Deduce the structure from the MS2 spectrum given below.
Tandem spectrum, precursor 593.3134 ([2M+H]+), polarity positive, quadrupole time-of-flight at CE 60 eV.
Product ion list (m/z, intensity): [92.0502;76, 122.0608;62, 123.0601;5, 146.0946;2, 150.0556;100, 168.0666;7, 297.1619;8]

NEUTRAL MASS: 296.1525
PRECURSOR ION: C36H41N4O4+
FRAGMENTS: 150.0556 C8H8NO2+, 122.0608 C7H8NO+, 92.0502 C6H6N+
FORMULA: C18H20N2O2
RDBE: 10
GROUPS: amide, methoxy, benzene ring, pyridine
SMILES: COc1cc(C)cnc1C(=O)N1CCc2cc(C)c(C)cc21
NAME: 1-(3-methoxy-5-methylpyridine-2-carbonyl)-5,6-dimethyl-2,3-dihydro-1H-indole
